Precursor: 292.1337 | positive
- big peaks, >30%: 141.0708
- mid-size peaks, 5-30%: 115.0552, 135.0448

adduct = [M+H]+
formula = C19H17NO2
fragments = 141.0708 C11H9+, 135.0448 C8H7O2+
rdbe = 12
smiles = Cc1ccc(C(=O)NCc2ccc3ccccc3c2)cc1O
instrument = Bruker timsTOF Pro 2
collision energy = 40 eV
ccs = 174.9
